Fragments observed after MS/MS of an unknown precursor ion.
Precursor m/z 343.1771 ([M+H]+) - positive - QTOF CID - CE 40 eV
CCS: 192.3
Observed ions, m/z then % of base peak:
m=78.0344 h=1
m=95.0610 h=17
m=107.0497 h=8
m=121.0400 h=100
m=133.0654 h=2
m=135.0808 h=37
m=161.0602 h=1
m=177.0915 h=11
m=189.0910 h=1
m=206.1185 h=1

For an [M+H]+ ion, the uncharged species has mass 343.1771 - 1.0073 = 342.1698 Da.
For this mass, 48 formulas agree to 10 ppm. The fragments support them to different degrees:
C11H22N10OS -0.2 ppm, 100%
C15H23FN4O4 -1.5 ppm, 100%
C18H22N4O3 +1.8 ppm, 100%
C16H27N2O4P -3.0 ppm, 100%
Parsimony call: C18H22N4O3 (+1.8 ppm, RDBE 10) beats C11H22N10OS, which covers the fragments equally but needs more heteroatom kinds.
What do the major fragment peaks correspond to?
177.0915 C11H13O2+, loss of C7H10N4O
135.0808 C9H11O+, loss of C9H12N4O2
121.0400 C6H5N2O+, loss of C12H18N2O2
107.0497 C7H7O+, loss of C11H16N4O2; hydroxybenzyl
95.0610 C5H7N2+, loss of C13H16N2O3
Explained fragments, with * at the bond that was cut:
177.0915 *C(=O)C(*)Cc1ccc(OCC)cc1
135.0808 *Cc1ccc(OCC)cc1
121.0400 *C(=O)Nc1ccncc1
95.0610 *Nc1ccncc1
It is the C18H22N4O3 compound drawn as CCOc1ccc(CC(CNC(=O)Nc2ccncc2)C(N)=O)cc1.
